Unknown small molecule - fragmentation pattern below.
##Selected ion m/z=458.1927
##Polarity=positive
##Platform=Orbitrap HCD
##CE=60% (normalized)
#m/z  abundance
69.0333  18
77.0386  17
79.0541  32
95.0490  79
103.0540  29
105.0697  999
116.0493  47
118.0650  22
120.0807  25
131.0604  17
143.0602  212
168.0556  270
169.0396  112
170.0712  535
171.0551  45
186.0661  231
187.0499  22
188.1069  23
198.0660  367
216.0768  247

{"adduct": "[M+H]+", "formula": "C24H23N7O3", "smiles": "O=C(Cn1cnc2c(nnn2-c2ccccc2)c1=O)NCc1ccccc1CN1CCCC1=O"}
